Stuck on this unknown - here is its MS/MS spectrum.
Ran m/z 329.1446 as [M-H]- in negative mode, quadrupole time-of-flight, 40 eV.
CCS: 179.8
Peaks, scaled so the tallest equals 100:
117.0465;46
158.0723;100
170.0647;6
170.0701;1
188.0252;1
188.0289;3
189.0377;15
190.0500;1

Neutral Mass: 330.1514
Precursor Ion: C17H21N4OS-
Fragments: 170.0647 C8H12NOS-; 158.0723 C9H8N3-
Formula: C17H22N4OS
Rdbe: 9
Groups: amide; thioether; benzene ring; pyrimidine
Smiles: C(C)(SCc1nc(N)c2ccccc2n1)C(=O)NC1CCCC1
